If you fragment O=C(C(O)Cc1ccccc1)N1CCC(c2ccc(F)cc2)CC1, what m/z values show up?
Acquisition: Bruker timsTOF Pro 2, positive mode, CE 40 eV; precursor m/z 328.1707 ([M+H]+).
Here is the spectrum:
103.0549:223 105.0705:135 109.0453:999[C7H6F+] 121.0453:71[C8H6F+] 121.0658:77 123.0611:172[C8H8F+] 135.0610:674[C9H8F+] 148.0688:121[C10H9F+] 149.0770:133[C10H10F+] 161.0767:87[C11H10F+] 163.0925:881[C11H12F+] 178.0668:101[C10H9FNO+] 178.1031:141[C11H13FN+] 180.1192:462[C11H15FN+] 206.0988:83[C12H13FNO+] 282.1662:129[C19H21FN+]
Collision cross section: 181.4
